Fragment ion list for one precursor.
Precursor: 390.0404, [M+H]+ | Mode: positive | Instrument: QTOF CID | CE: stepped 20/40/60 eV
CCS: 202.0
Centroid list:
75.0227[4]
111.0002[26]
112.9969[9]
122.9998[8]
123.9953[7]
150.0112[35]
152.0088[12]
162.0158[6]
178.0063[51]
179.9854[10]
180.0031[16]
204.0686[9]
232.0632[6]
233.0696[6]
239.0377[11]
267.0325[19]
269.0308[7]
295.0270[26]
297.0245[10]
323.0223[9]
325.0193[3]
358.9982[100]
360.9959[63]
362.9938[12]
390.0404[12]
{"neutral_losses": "CH5N (methylamine) to 358.9982", "formula": "C18H13Cl2N3O3", "smiles": "CNC(=O)c1ccc(Cl)c(NC(=O)c2cc(-c3cccc(Cl)c3)no2)c1"}
